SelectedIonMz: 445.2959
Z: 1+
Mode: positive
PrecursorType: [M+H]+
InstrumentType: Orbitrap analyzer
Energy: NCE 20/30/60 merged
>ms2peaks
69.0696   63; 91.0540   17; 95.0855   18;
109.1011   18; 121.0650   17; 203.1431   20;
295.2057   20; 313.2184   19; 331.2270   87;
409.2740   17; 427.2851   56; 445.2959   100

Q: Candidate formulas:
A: C28H44S2 (+0.4 ppm), C27H40O5 (+2.4 ppm), C21H33FN10 (+2.8 ppm), C17H39ClF2N8O (-3.9 ppm), C21H41N4O4P (+4.7 ppm); 33 CHNOPSFCl formulas within 5 ppm
Q: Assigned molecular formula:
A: C27H40O5
Q: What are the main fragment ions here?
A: 427.2851 C27H39O4+, 331.2270 C21H31O3+, 295.2057 C21H27O+, 203.1431 C14H19O+, 69.0696 C5H9+
Q: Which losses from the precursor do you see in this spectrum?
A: H2O (water) to 427.2851
Q: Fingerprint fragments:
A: 69.0696 = prenyl cation
Q: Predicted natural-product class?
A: Terpenoids; Steroids
Q: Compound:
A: 9(11)-Dehydromanogenin
Q: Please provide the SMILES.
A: CC1CCC2(OC1)OC1CC3C4CCC5CC(O)C(O)CC5(C)C4=CC(=O)C3(C)C1C2C
Q: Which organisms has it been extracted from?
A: Agave vivipara, Agave cantala
